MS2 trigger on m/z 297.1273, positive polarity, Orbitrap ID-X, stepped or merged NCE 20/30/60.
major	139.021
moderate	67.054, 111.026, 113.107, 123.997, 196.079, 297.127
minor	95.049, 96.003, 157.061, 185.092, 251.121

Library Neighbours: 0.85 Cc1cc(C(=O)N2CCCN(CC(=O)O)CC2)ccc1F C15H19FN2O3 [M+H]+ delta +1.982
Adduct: [M+H]+
Neutral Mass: 296.1195
Formula: C14H20N2O3S
Smiles: CCc1ccc(C(=O)N2CCCN(CC(=O)O)CC2)s1
